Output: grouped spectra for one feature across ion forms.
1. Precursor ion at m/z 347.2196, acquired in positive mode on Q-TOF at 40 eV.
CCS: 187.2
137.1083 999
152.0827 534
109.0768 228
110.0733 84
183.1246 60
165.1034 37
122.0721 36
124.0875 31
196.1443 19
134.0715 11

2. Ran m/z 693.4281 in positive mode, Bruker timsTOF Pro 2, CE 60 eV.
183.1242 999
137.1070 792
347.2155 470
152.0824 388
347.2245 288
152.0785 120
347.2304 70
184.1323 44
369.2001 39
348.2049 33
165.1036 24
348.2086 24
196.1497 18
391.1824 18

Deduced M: 346.2123 from 347.2196 as [M+H]+, 346.2104 from 693.4281 as [2M+H]+.
What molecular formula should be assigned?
C17H26N6O2
Which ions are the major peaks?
from the [M+H]+ precursor, 183.1246 C8H15N4O+; 152.0827 C7H10N3O+; 137.1083 C8H13N2+; 110.0733 C5H8N3+; 109.0768 C6H9N2+
Structure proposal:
CCn1nc(C)c(CC(=O)N(C)CC2OCCC2c2ncn[nH]2)c1C
